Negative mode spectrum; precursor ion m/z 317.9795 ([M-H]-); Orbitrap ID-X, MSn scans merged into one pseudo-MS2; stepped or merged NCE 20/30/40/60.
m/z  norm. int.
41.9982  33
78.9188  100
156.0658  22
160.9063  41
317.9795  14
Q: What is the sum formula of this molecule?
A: C11H14BrNO3S
Q: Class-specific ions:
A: 78.9188 = bromide; 41.9982 = cyanate
Q: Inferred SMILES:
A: O=C(NCC1(O)CCOCC1)c1cc(Br)cs1
